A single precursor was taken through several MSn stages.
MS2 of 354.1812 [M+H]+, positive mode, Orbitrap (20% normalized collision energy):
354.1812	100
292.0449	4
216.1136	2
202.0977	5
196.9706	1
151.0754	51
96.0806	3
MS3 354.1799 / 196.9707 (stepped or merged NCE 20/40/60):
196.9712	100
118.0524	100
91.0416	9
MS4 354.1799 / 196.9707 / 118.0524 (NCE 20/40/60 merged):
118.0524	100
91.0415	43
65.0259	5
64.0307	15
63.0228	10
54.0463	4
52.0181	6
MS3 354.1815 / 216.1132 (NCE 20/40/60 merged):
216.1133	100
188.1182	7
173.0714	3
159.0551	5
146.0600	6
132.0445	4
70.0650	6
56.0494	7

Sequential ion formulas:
C20H24N3O3+, minus C8H10O2 gives C12H14N3O+
FORMULA: C20H23N3O3
SMILES: COc1cc(CN2CCN(c3nc4ccccc4o3)CC2)cc(OC)c1
